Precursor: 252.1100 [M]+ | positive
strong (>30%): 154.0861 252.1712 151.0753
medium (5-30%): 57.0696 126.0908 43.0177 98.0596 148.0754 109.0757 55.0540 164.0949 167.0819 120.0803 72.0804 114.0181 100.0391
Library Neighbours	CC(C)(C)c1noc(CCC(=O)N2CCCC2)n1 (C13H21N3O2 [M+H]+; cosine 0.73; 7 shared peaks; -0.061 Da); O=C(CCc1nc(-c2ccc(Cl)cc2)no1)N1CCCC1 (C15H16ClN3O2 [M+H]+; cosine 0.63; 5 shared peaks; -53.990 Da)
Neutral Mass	252.1110
Candidate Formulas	C10H18F2N2OS (-1.0 ppm), C12H16N2O4 (-1.8 ppm), C13H17FN2S (+3.6 ppm), C12H22ClFS (-3.7 ppm); 5 CHNOPSFCl formulas within 5 ppm
Formula	C12H16N2O4
Name	(2S)-2-{[3-(dimethylamino)phenyl]formamido}-3-hydroxypropanoic acid
Smiles	CN(C)c1cccc(C(=O)NC(CO)C(=O)O)c1
Instrument	Orbitrap ID-X
Collision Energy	NCE 20/30/60 merged
